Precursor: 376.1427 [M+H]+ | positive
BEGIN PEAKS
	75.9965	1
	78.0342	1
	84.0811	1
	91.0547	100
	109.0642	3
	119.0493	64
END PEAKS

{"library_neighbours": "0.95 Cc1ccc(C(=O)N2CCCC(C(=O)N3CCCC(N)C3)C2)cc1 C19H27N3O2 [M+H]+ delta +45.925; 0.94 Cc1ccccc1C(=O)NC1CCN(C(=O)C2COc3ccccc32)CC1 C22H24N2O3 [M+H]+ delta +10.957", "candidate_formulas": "C19H22ClN3O3 (+1.2 ppm), C15H26ClF3NO2P (+3.3 ppm), C13H20F2N7O2P (-8.0 ppm); 98 CHNOPSFCl formulas within 10 ppm", "formula": "C19H22ClN3O3", "fragments": "119.0493 C8H7O+, 91.0547 C7H7+", "groups": "amide, benzene ring, piperidine, aryl chloride", "smiles": "Cc1ccccc1C(=O)NC1CCN(C(=O)Cc2c(C)noc2Cl)CC1", "instrument": "Bruker timsTOF Pro 2", "collision_energy": "60 eV", "ccs": "180.8"}
